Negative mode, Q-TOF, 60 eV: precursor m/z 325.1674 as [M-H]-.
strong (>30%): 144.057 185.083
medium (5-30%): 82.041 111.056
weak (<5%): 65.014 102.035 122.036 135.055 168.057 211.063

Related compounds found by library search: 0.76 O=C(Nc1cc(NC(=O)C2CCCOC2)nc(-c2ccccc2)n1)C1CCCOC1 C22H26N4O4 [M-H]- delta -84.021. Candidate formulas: C18H22N4O2 (+1.2 ppm), C15H26ClF3N2 (+3.1 ppm), C11H19FN10O (+6.0 ppm); 34 CHNOPSFCl formulas within 10 ppm. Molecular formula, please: C18H22N4O2. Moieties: amide; benzene ring; pyrimidine. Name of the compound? N-(6-butanamido-2-phenylpyrimidin-4-yl)butanamide. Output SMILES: C(=O)(CCC)Nc1cc(NC(=O)CCC)nc(-c2ccccc2)n1.
